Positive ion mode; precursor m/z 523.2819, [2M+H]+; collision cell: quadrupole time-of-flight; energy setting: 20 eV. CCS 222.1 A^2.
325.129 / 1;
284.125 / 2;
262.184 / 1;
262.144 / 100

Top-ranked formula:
C15H19NO3
Identify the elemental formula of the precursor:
C30H39N2O6+
Can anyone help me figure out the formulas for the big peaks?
262.144 C15H20NO3+
Q: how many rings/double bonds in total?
7
